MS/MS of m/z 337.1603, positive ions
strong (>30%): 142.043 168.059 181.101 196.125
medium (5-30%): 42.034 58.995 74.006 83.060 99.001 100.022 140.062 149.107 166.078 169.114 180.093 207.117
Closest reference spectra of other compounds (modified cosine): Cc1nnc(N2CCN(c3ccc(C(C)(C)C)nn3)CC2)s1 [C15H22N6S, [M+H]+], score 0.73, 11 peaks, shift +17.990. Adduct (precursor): [M+H]+. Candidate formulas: C15H21FN6S (-0.7 ppm), C19H22F2O3 (-2.0 ppm), C17H22ClFN4 (+3.9 ppm); 24 CHNOPSFCl formulas within 5 ppm. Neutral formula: C15H21FN6S. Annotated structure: Cc1nnc(N2CCN(c3ncnc(C(C)(C)C)c3F)CC2)s1. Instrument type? Orbitrap ID-X. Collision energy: 60% (normalized).
